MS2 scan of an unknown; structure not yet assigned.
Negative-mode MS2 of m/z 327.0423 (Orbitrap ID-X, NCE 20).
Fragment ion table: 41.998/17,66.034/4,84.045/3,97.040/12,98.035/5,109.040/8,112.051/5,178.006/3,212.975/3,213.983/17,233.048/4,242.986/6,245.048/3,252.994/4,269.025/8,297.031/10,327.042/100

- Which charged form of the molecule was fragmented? [M-H]-
- Neutral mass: 328.0494
- Ion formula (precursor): C13H13Cl2N4O2-
- Assign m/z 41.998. CNO-
- what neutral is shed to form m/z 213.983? C4H7N3O
- Formula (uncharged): C13H14Cl2N4O2
- Proposed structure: CC(NC(=O)Cn1cc(CO)nn1)c1ccc(Cl)cc1Cl
